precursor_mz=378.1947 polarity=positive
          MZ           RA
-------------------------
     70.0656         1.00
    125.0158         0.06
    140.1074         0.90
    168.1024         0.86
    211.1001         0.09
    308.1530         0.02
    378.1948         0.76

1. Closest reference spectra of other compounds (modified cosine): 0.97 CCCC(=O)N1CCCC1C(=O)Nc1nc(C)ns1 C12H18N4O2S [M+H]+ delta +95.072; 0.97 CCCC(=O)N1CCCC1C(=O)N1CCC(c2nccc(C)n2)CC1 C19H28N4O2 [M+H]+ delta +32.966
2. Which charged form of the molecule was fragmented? [M+H]+
3. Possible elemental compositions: C20H28ClN3O2 (+1.1 ppm), C19H28N3O3P (+1.6 ppm), C18H24FN5O3 (+2.9 ppm); 59 CHNOPSFCl formulas within 10 ppm
4. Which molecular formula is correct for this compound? C20H28ClN3O2
5. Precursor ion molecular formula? C20H29ClN3O2+
6. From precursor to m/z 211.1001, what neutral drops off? C9H13NO2
7. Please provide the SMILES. CC(C)C(=O)N1CCCC1C(=O)N1CCN(Cc2ccccc2Cl)CC1
8. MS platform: Bruker timsTOF Pro 2
9. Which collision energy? 20/40/60 eV combined
10. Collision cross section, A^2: 184.7
